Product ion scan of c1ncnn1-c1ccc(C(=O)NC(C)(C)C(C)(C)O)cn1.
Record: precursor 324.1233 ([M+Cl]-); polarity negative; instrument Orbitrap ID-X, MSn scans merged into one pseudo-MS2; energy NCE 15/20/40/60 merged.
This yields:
TALL [30-100%]: 68.0253 [C2H2N3-], 118.0411, 288.1464 [C14H18N5O2-] | MEDIUM [5-30%]: 145.0518 [C7H5N4-], 230.1044 [C11H12N5O-], 324.1235 | SHORT [0-5%]: 41.9984 [CNO-], 272.1150 [C13H14N5O2-]
